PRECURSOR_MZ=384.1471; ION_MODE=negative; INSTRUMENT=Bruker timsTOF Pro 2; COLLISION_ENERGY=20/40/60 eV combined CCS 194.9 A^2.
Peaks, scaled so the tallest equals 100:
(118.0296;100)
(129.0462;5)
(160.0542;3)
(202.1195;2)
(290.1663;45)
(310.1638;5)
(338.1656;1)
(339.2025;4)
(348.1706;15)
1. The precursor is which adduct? [M+Cl]-
2. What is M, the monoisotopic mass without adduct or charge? 349.1790
3. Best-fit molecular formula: C21H23N3O2
4. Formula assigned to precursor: C21H23ClN3O2-
5. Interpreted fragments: 348.1706 C21H22N3O2-, 290.1663 C19H20N3-, 129.0462 C8H5N2-, 118.0296 C7H4NO-
6. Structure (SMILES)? C1CCN(Cc2cccc(CNC(=O)COc3cccc(C#N)c3)c2)C1
